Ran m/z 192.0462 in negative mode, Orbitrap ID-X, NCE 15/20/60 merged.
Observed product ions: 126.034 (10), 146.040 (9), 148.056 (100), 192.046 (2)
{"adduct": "[M-H]-", "formula": "C10H8FNO2", "neutral_losses": "CO2 (carbon dioxide) to 148.056, CH2O2 (formic acid (or H2O + CO)) to 146.040", "smiles": "O=C(O)Cc1c[nH]c2cc(F)ccc12", "name": "6-Fluoroindole-3-acetic acid"}
